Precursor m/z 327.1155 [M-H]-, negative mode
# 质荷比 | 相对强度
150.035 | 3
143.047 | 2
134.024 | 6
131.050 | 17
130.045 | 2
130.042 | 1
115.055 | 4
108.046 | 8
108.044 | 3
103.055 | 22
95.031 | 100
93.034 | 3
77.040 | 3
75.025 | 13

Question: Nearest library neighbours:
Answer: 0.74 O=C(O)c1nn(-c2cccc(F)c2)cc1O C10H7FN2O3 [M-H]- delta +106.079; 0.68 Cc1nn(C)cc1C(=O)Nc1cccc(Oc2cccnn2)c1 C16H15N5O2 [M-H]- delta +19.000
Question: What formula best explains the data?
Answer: C18H17FN2O3
Question: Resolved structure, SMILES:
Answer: NC(=O)C(NC(=O)C1OCCc2ccccc21)c1ccc(F)cc1
Question: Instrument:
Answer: Bruker timsTOF Pro 2
Question: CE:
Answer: 60 eV
Question: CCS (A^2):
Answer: 175.9
